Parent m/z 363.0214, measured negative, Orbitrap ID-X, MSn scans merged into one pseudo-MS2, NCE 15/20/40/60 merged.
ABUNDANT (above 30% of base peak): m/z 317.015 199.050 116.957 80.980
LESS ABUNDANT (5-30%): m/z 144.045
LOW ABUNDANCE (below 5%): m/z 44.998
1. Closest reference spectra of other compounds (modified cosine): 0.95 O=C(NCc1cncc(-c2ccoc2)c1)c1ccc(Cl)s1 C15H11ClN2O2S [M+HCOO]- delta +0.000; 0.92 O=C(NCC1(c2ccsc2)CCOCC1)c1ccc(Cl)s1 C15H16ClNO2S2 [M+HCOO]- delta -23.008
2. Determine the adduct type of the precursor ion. [M+HCOO]-
3. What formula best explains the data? C15H11ClN2O2S
4. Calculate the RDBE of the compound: 11
5. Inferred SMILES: O=C(NCc1ccnc(-c2ccco2)c1)c1ccc(Cl)s1
